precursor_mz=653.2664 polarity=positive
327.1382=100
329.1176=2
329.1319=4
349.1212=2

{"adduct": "[2M+H]+", "neutral_mass": "326.1300", "formula": "C15H22N2O4S", "instrument": "Bruker timsTOF Pro 2", "collision_energy": "20 eV", "ccs": "256.0"}
